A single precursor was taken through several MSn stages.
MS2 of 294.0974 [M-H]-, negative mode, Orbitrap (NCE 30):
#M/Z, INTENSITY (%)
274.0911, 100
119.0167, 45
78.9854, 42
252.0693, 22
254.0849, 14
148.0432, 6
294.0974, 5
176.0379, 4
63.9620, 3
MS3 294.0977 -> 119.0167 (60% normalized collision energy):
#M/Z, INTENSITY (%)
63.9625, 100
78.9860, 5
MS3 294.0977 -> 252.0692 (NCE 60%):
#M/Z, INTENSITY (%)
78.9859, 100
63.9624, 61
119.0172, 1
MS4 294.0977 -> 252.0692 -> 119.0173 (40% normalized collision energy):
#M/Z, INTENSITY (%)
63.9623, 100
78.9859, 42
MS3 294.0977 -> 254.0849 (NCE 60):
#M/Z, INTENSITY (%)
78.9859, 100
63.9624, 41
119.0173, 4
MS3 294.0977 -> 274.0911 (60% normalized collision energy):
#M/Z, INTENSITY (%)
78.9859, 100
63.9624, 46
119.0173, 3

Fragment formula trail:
C12H18F2NO3S- -(C8H11F2NO)-> C4H7O2S-
C12H18F2NO3S- -(F2H4)-> C12H14NO3S- -(C8H7NO)-> C4H7O2S-
C12H18F2NO3S- -(F2H2)-> C12H16NO3S-
C12H18F2NO3S- -(FH)-> C12H17FNO3S-
{"formula": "C12H19F2NO3S", "smiles": "O=S(C)(=O)C1(CNC(=O)C2CCCC(F)(F)C2)CC1"}
